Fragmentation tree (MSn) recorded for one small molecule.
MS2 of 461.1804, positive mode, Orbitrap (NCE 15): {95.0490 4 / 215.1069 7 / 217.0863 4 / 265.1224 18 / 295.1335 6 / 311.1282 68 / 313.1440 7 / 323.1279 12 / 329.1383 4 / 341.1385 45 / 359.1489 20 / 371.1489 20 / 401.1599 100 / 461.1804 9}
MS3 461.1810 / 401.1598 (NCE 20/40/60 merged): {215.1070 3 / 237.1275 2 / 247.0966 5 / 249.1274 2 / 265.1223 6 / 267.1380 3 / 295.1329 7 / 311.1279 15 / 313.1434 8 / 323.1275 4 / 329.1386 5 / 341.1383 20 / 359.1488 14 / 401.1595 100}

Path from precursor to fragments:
C24H29O9+, minus C2H4O2 gives C22H25O7+
ADDUCT	[M+H]+
FORMULA	C24H28O9
CLASS	Prenol lipids / Terpene lactones
NP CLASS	Terpenoids > Diterpenoids > Colensane and Clerodane diterpenoids
SMILES	CC(=O)OCC12C(=O)CC(C)C3(CC(c4ccoc4)OC3=O)C1CCC(OC(C)=O)C21CO1
NAME	Teucryeminone
REPORTED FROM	Teucrium yemense, Teucrium brevifolium
